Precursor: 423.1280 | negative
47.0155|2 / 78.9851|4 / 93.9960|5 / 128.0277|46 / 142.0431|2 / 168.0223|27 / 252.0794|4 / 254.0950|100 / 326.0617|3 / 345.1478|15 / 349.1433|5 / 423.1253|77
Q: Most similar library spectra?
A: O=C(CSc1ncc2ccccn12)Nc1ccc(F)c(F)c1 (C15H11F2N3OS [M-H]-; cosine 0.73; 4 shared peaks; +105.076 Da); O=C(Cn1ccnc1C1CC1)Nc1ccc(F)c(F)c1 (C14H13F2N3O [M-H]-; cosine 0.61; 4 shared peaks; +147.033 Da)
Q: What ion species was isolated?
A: [M-H]-
Q: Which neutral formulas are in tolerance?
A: C17H24N6O3S2 (+0.3 ppm), C19H19F3N4O4 (-1.3 ppm), C16H25F5O5S (+2.3 ppm), C15H30ClFO8S (+4.4 ppm); 114 CHNOPSFCl formulas within 5 ppm
Q: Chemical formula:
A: C17H24N6O3S2
Q: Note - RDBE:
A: 9
Q: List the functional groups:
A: amide; aniline nitrogen; sulfonamide; thioether; benzene ring; piperazine
Q: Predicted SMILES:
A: Cc1nnc(SCC(=O)Nc2ccccc2N2CCN(S(C)(=O)=O)CC2)n1C
Q: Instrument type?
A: Orbitrap ID-X
Q: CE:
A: NCE 20
